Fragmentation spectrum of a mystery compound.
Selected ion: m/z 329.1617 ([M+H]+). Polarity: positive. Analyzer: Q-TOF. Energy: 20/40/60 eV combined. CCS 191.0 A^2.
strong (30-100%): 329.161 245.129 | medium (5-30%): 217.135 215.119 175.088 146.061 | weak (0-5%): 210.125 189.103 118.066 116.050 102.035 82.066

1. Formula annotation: C17H20N4O3
2. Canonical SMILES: Cc1noc(C2CN(CCOc3ccc(C#N)cc3)CC(C)O2)n1
